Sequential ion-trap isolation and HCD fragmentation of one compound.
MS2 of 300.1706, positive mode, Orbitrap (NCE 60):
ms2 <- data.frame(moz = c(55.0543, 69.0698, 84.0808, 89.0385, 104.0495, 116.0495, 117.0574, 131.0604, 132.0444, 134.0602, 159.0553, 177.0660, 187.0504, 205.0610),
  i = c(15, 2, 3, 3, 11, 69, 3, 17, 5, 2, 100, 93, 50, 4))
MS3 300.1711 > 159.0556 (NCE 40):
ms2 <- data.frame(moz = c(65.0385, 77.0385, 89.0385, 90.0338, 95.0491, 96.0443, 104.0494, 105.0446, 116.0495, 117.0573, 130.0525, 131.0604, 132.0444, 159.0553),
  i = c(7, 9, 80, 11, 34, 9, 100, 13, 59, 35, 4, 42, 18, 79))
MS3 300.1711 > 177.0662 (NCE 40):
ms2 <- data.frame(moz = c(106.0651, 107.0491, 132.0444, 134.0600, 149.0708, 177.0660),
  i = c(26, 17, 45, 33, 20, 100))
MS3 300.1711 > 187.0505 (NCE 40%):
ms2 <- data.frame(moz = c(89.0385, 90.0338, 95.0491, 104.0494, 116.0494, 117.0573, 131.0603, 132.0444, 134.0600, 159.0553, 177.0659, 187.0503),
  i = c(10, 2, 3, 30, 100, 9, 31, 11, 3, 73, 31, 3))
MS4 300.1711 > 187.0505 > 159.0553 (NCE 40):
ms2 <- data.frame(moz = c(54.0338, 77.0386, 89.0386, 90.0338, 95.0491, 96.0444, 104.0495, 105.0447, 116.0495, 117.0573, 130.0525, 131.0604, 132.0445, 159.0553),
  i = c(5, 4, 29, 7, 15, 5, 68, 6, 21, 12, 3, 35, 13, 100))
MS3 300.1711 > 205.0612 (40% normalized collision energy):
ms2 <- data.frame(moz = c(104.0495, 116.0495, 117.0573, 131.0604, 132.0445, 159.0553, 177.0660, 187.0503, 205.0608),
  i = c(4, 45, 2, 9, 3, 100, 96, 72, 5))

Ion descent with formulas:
C17H22N3O2+ -(C8H15NO)-> C9H7N2O+
C17H22N3O2+ -(C7H15N)-> C10H7N2O2+ -(CO)-> C9H7N2O+
Anyone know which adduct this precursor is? [M+H]+
Candidate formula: C17H21N3O2
What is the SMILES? c1(C(=O)N2CCCC(C)CC2)cccc(-n2cc[nH]c2=O)c1
